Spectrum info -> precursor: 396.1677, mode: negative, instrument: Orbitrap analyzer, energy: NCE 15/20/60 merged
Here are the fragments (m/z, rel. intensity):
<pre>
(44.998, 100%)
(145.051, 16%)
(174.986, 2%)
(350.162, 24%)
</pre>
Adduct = [M+HCOO]-
Candidate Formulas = C19H21N5O2 (-0.1 ppm), C11H25N7O4S (+1.8 ppm), C14H24F3N5S (-2.7 ppm); 20 CHNOPSFCl formulas within 5 ppm
Formula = C19H21N5O2
Neutral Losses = CH2O2 (formic acid from the adduct) to 350.162
Name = N-[(5-METHYLFURAN-2-YL)METHYL]-1-{PYRIDO[2,3-B]PYRAZIN-7-YL}PIPERIDINE-4-CARBOXAMIDE
Smiles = Cc1ccc(CNC(=O)C2CCN(c3cnc4nccnc4c3)CC2)o1
